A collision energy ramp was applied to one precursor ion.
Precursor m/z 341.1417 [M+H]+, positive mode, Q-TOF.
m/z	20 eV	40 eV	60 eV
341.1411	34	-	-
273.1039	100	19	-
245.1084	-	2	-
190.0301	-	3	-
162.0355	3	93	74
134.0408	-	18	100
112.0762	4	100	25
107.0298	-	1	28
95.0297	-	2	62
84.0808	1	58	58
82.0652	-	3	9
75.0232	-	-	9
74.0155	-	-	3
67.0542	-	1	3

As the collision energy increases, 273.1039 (C15H14FN2O2+) gives way to 134.0408 (C8H5FN+) as the dominant ion.
- Key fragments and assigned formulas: 273.1039 C15H14FN2O2+; 162.0355 C9H5FNO+; 134.0408 C8H5FN+; 112.0762 C6H10NO+; 95.0297 C6H4F+; 84.0808 C5H10N+
- Predicted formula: C18H17FN4O2
- Which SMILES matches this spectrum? O=C(c1cc(-c2cccc(F)c2)no1)N1CCCC1Cn1cccn1
